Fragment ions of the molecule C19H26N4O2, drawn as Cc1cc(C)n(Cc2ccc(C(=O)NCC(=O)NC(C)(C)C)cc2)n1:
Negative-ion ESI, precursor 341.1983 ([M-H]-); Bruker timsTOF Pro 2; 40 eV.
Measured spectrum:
{"msms": [[95.062, 100, "C5H7N2-"], [99.020, 3, "C3H3N2O2-"], [119.051, 5, "C8H7O-"], [127.087, 14, "C6H11N2O-"], [144.045, 3, "C9H6NO-"], [146.061, 18, "C9H8NO-"], [155.083, 14, "C7H11N2O2-"], [170.086, 4, "C11H10N2-"], [185.109, 15, "C12H13N2-"], [341.200, 2, "C19H25N4O2-"]]}
Collision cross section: 198.0
